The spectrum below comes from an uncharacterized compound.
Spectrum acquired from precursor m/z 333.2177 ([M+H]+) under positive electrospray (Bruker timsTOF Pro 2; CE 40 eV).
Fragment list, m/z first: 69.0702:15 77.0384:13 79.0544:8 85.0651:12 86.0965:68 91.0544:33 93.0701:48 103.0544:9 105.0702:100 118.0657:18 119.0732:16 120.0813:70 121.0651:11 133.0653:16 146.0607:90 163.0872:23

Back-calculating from [M+H]+, 333.2177 - 1.0073 yields a neutral mass of 332.2104 Da.
Note: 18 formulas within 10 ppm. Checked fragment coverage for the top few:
C12H28N8OS -0.8 ppm, 72%
C19H28N2O3 +1.3 ppm, 100%
C17H25FN6 -6.2 ppm, 72%
C15H24N8O +9.4 ppm, 100%
The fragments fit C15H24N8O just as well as C19H28N2O3, but the true formula is C19H28N2O3 (+1.3 ppm, RDBE 7).
Can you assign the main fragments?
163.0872 C9H11N2O+, loss of C10H18O2
146.0607 C9H8NO+, loss of C10H21NO2
133.0653 C9H9O+, loss of C10H20N2O2
120.0813 C8H10N+, loss of C11H19NO3
118.0657 C8H8N+, loss of C11H21NO3
105.0702 C8H9+, loss of C11H20N2O3
93.0701 C7H9+, loss of C12H20N2O3
91.0544 C7H7+, loss of C12H22N2O3; benzyl/tropylium
86.0965 C5H12N+, loss of C14H17NO3
It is 3-(1-cyclopropylethyl)-1-({4-[(oxan-4-yloxy)methyl]phenyl}methyl)urea, C19H28N2O3; SMILES string CC(NC(=O)NCc1ccc(COC2CCOCC2)cc1)C1CC1.
